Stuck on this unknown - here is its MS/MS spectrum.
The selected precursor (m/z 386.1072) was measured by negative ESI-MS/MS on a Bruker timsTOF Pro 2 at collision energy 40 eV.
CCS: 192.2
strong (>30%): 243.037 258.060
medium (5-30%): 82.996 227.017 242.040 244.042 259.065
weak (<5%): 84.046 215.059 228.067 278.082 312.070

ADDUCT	[M-H]-
FORMULA	C20H21NO5S
SMILES	c1(OC)cc2c(cc1OC)C(c1cccs1)N(C(=O)C1CC1C(=O)O)CC2
